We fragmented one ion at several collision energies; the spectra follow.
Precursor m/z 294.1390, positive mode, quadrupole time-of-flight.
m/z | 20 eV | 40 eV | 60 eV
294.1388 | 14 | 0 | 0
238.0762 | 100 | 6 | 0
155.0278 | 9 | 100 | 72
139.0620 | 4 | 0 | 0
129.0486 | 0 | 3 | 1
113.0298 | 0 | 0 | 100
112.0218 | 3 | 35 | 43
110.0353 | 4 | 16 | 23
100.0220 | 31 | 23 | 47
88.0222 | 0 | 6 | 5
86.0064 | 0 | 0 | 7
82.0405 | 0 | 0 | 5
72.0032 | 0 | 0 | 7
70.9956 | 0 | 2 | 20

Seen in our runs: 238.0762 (C9H12N5OS+) tops the low-energy scan, 113.0298 (C5H7NS+) tops the high-energy scan.
adduct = [M+H]+
fragments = 238.0762 C9H12N5OS+, 155.0278 C6H7N2OS+, 113.0298 C5H7NS+, 112.0218 C5H6NS+, 110.0353 C4H4N3O+, 100.0220 C4H6NS+
formula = C13H19N5OS
smiles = Cc1ncc(CNC(=O)Nc2cnn(C(C)(C)C)c2)s1
